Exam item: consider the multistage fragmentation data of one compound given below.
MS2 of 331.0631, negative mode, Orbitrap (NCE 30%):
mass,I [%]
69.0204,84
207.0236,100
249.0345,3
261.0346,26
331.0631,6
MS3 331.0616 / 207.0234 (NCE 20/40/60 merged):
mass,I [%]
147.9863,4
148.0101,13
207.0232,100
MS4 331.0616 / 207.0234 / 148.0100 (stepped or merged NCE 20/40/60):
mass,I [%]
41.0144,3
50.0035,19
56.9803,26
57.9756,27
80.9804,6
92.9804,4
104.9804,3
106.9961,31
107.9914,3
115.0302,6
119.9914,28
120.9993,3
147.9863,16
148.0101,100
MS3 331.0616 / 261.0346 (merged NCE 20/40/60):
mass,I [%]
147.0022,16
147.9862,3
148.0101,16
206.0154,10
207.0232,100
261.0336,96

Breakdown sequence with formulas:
C13H11N6O3S-, minus C4H4N4O gives C9H7N2O2S-, minus C2H3O2 gives C7H4N2S-
C13H11N6O3S-, minus CH2N4 gives C12H9N2O3S-
Question: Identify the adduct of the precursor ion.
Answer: [M-H]-
Question: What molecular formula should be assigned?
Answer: C13H12N6O3S
Question: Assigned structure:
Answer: COC(=O)c1ccc2nc(NC(=O)CCn3cnnn3)sc2c1
